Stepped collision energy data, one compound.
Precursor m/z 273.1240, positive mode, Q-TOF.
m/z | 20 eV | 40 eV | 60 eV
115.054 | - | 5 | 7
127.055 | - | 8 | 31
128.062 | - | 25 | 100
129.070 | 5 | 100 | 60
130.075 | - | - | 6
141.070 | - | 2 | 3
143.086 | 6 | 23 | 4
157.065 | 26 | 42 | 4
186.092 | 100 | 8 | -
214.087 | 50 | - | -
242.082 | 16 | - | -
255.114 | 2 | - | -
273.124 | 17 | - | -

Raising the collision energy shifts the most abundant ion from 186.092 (C12H12NO+) to 128.062 (C10H8+).
Question: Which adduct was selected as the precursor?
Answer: [M+H]+
Question: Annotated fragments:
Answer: 242.082 C14H12NO3+, 214.087 C13H12NO2+, 186.092 C12H12NO+, 157.065 C11H9O+, 143.086 C11H11+, 129.070 C10H9+, 128.062 C10H8+, 127.055 C10H7+
Question: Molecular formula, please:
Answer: C15H16N2O3
Question: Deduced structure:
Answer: CNC(=O)CN1C(=O)CC2(CCc3ccccc32)C1=O
Question: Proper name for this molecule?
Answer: 2-{2',5'-dioxo-2,3-dihydrospiro[indene-1,3'-pyrrolidin]-1'-yl}-N-methylacetamide
